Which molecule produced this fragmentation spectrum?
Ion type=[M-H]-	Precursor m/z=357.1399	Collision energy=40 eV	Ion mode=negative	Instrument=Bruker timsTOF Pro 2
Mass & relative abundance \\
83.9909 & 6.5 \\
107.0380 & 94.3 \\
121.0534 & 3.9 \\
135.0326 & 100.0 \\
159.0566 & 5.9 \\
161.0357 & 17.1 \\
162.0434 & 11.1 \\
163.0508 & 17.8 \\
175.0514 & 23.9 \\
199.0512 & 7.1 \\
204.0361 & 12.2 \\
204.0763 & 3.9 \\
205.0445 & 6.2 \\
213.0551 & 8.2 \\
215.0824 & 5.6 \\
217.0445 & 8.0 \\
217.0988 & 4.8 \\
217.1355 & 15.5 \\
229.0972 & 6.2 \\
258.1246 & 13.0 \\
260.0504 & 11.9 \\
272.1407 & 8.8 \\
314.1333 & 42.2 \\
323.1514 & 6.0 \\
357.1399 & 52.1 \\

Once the [M-H]- adduct is accounted for, M = 357.1399 + 1.0073 = 358.1472 Da.
Got 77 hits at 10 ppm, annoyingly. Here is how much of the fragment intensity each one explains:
C15H23FN4O3S -0.9 ppm, 92%
C10H24ClFN8OS +1.5 ppm, 98%
C9H24FN8O2PS +2.0 ppm, 92%
C18H22N4O2S +2.3 ppm, 98%
Parsimony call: C18H22N4O2S (+2.3 ppm, RDBE 10) beats C10H24ClFN8OS, which covers the fragments equally but needs more heteroatom kinds.
Product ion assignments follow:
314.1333 C17H20N3OS-, loss of isocyanic acid (CHNO)
260.0504 C12H10N3O2S-, loss of C6H11N
258.1246 C14H16N3O2-, loss of C4H5NS
217.1355 C13H17N2O-, loss of C5H4N2OS
204.0361 C10H8N2OS-, loss of C8H13N2O
175.0514 C9H7N2O2-, loss of C9H14N2S
163.0508 C8H7N2O2-, loss of C10H14N2S
162.0434 C8H6N2O2-, loss of C10H15N2S
161.0357 C8H5N2O2-, loss of C10H16N2S
Likely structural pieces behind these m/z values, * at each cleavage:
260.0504 *C(*)N(Cc1nccs1)C(=O)c1c[nH]c(=O)cc1C
258.1246 *N(C(=O)c1c[nH]c(=O)cc1C)C1CC12CCNCC2
163.0508 *CN(*)C(=O)c1c[nH]c(=O)cc1C
162.0434 *CN(*)C(=O)c1c[nH]c(=O)cc1C
Verdict: Cc1cc(=O)[nH]cc1C(=O)N(Cc1nccs1)C1CC12CCNCC2 (formula C18H22N4O2S).
